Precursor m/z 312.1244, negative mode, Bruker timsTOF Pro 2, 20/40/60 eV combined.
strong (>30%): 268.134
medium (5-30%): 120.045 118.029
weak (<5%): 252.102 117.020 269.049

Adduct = [M+HCOO]-
Neutral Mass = 267.1271
Precursor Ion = C15H19FNO5-
Fragments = 268.134 C14H19FNO3-
Neutral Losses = CO2 (carbon dioxide) to 268.134
Formula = C14H18FNO3
Rdbe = 6
Groups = carboxylic acid; tertiary amine; benzene ring; pyrrolidine; aryl fluoride
Smiles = C1CCN(CCCOc2ccc(F)cc2)C1C(=O)O
